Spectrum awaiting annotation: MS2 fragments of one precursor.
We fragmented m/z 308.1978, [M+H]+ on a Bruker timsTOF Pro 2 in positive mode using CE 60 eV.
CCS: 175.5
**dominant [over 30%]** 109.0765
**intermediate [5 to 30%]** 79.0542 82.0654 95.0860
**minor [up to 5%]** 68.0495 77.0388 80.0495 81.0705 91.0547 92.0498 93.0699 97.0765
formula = C16H25N3O3
name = methyl 1-{[2-(3,5-dimethyl-1H-pyrazol-1-yl)acetamido]methyl}cyclohexane-1-carboxylate
smiles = COC(=O)C1(CNC(=O)Cn2nc(C)cc2C)CCCCC1
